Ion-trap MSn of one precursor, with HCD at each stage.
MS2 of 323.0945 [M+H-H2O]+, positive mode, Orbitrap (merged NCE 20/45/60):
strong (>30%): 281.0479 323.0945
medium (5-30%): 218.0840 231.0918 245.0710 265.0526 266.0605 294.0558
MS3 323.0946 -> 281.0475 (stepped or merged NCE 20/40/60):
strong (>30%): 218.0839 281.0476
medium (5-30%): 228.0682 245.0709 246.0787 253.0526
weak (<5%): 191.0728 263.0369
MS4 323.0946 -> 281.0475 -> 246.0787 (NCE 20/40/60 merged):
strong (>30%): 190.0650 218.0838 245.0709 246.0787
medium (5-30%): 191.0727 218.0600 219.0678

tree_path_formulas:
C19H16ClN2O+ -(C3H6)-> C16H10ClN2O+ -(Cl)-> C16H10N2O+
Formula	C19H17ClN2O2
Name	5-chloro-1-propyl-3-hydroxy-1,3-dihydro-3,3'-(1'H,2H)-bisindol-2-one
Smiles	CCCN1C(=O)C(O)(c2c[nH]c3ccccc23)c2cc(Cl)ccc21
